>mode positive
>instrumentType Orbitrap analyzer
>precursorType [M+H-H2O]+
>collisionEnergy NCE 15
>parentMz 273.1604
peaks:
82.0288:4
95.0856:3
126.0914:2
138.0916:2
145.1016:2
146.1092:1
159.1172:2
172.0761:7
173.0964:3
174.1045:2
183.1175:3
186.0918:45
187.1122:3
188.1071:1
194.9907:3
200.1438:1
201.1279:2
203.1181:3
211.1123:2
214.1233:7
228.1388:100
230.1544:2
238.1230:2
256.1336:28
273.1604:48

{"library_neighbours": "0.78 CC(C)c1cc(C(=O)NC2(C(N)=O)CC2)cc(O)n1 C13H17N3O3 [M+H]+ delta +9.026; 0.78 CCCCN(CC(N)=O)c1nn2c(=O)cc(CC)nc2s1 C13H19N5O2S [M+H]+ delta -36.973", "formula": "C16H22N2O3", "fragments": "256.1336 C16H18NO2+; 228.1388 C15H18NO+; 214.1233 C14H16NO+; 186.0918 C12H12NO+; 172.0761 C11H10NO+; 82.0288 C4H4NO+", "neutral_losses": "H3N (ammonia) to 256.1336; CH3NO (formamide (or NH3 + CO)) to 228.1388", "class": "Fatty amides", "name": "Phthoxazolin", "smiles": "CC(=CC=CC=CCc1cnco1)C(O)C(C)(C)C(N)=O", "main_family": "Streptomycetaceae"}
